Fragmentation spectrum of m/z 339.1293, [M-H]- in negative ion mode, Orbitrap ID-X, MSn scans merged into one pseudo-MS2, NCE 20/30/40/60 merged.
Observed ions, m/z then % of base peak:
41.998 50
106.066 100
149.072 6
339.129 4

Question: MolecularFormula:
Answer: C18H20N4OS
Question: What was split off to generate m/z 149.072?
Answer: C10H10N2S
Question: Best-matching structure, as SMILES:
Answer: Cc1ccccc1NC(=O)NCCc1nc(-c2cccs2)cn1C
